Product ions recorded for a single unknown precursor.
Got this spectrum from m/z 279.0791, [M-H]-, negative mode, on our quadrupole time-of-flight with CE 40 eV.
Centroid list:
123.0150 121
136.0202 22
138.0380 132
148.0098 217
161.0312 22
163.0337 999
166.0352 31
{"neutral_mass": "280.0882", "precursor_ion": "C13H15N2O3S-", "fragments": "163.0337 C8H7N2S-, 148.0098 C7H4N2S-", "formula": "C13H16N2O3S", "rdbe": "7", "groups": "alcohol; benzene ring; thiazole", "smiles": "Cn1c(=NC(=O)C(O)C(C)(C)O)sc2ccccc21"}
